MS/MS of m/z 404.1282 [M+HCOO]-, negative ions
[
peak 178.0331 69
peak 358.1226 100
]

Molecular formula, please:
C18H21N3O3S
Groups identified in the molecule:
amide, thiophene
Any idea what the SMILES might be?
Cc1oc(-c2ccsc2)nc1CC(=O)N1CC(NC(=O)C2CCC2)C1
Exam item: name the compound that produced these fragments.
N-(1-{2-[5-methyl-2-(thiophen-3-yl)-1,3-oxazol-4-yl]acetyl}azetidin-3-yl)cyclobutanecarboxamide
Which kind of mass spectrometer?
Bruker timsTOF Pro 2
CE:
20 eV
CCS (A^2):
205.0
